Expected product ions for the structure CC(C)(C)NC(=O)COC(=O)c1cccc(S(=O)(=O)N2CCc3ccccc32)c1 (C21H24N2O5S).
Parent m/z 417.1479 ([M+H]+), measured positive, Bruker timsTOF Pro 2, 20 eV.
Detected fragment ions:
118.0654 14 C8H8N+
119.0732 100 C8H9N+
134.0603 5 C8H8NO+
135.0675 2 C8H9NO+
222.0914 9
286.0535 56 C15H12NO3S+
288.0515 5
297.1231 3
344.0583 10 C17H14NO5S+
361.0850 14 C17H17N2O5S+
417.1473 3 C21H25N2O5S+
